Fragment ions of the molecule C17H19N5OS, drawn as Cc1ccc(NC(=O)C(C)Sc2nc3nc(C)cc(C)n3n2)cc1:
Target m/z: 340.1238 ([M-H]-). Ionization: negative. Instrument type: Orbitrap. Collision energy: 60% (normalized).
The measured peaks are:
  146.0588[38]
  147.0667[100]
  178.0310[39]
